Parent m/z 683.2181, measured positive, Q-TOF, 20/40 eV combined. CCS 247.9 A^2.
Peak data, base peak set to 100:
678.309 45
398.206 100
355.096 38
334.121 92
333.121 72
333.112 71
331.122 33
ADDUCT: [2M+Na]+
FORMULA: C18H19ClN2O2
